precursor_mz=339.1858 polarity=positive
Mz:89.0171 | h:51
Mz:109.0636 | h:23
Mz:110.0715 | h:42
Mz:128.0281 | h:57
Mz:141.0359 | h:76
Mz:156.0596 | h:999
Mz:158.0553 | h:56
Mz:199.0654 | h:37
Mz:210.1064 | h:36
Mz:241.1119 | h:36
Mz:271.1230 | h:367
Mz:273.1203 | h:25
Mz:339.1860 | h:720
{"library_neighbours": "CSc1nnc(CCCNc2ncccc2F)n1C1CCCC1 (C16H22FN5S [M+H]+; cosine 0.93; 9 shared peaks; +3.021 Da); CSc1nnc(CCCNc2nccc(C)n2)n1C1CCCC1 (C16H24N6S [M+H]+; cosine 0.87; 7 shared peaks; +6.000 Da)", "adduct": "[M+H]+", "neutral_mass": "338.1776", "formula": "C16H26N4O2S", "smiles": "CSc1nnc(CCCNC(=O)C2(C)COC2)n1C1CCCC1", "instrument": "Bruker timsTOF Pro 2", "collision_energy": "20/40/60 eV combined", "ccs": "186.2"}
